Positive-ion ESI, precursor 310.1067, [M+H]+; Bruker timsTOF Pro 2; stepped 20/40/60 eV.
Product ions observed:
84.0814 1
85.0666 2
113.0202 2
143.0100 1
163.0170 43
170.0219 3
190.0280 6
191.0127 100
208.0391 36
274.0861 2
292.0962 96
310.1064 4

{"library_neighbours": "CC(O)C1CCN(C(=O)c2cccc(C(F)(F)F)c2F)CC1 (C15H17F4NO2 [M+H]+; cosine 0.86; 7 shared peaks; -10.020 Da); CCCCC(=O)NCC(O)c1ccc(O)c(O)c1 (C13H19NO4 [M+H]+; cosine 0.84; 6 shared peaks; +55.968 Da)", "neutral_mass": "309.0988", "formula": "C13H15F4NO3", "precursor_ion": "C13H16F4NO3+", "fragments": "292.0962 C13H14F4NO2+; 190.0280 C8H4F4N+; 163.0170 C7H3F4+", "groups": "amide, alcohol, benzene ring, trifluoromethyl, aryl fluoride", "smiles": "CCC(CO)(CO)NC(=O)c1cc(C(F)(F)F)ccc1F"}
